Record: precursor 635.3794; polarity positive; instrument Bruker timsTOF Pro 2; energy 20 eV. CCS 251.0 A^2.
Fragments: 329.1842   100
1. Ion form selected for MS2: [2M+Na]+
2. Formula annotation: C17H26N2O3
